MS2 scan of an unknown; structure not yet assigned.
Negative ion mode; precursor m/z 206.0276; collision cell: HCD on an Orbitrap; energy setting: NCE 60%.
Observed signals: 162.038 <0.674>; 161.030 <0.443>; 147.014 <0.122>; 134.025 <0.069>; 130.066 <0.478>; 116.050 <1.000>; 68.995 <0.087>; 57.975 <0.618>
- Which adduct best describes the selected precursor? [M-H]-
- Precursor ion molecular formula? C10H8NO2S-
- Give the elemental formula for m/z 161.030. C9H7NS-
- Elemental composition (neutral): C10H9NO2S
- Which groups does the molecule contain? carboxylic acid; pyridine; thiophene
- Top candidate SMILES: Cc1ccnc2sc(C(=O)O)c(C)c12
